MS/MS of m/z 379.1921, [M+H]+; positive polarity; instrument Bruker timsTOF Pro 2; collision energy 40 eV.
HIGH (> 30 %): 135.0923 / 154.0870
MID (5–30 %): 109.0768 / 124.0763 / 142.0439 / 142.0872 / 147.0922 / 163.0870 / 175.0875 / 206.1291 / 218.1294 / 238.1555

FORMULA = C17H26N6O2S
SMILES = CCc1nsc(NCC2CC(=O)N(CCOC)C2c2cnn(C)c2C)n1
